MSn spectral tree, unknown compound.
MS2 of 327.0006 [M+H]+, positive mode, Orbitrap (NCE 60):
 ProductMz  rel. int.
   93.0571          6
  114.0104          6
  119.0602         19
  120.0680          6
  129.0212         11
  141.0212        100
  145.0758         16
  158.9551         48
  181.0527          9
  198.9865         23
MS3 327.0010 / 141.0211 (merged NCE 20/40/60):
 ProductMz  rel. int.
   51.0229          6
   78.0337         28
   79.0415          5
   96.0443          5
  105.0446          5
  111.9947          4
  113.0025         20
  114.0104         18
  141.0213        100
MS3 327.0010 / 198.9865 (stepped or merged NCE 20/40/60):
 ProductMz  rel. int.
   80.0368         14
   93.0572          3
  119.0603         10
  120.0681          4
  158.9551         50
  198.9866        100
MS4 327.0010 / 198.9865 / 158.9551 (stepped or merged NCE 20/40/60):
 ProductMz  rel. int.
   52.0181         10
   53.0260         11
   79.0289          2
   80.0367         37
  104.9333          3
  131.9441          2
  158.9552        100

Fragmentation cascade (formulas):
C12H13BrClN4+, minus C6H7BrN2 gives C6H6ClN2+
C12H13BrClN4+, minus C5H5ClN2 gives C7H8BrN2+, minus C3H4 gives C4H4BrN2+
1. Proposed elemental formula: C12H12BrClN4
2. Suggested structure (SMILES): Clc1cnccc1N1CC(Cn2cc(Br)cn2)C1
